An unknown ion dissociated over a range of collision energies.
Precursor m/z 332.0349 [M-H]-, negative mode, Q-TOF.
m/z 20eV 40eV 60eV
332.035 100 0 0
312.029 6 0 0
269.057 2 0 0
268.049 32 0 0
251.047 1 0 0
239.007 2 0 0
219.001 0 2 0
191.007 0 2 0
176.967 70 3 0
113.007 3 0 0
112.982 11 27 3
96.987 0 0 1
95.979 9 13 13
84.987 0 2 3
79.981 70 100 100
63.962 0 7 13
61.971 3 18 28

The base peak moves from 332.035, C12H12F2N3O2S2-, at the lowest energy to 79.981, H2NO2S-, at the highest.
1. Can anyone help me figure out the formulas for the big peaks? 176.967 C3H3N3O2S2-, 95.979 C3N2S-, 79.981 H2NO2S-, 63.962 O2S-, 61.971 NOS-
2. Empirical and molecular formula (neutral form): C12H13F2N3O2S2
3. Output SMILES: CCC(Nc1ncc(S(N)(=O)=O)s1)c1cc(F)ccc1F
